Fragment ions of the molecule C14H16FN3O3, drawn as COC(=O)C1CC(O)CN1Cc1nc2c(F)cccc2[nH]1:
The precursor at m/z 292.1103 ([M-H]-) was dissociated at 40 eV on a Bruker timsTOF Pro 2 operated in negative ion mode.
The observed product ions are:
strong (>30%): 214.0790 149.0528 148.0448
medium (5-30%): 232.0889 176.0622 160.0328 135.0365
weak (<5%): 204.0928 188.0640 176.0690 129.0457
CCS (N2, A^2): 167.0
